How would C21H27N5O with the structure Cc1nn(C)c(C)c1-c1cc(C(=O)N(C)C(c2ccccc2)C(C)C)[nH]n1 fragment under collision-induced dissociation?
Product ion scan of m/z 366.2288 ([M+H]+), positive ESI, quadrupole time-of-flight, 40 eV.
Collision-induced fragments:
(203.0935, 1.00) C10H11N4O+
(147.0925, 0.20)
(175.0880, 0.07)
(132.0687, 0.05)
(91.0547, 0.03) C7H7+
(106.0656, 0.03)
(131.0620, 0.02)
Collision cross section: 202.3
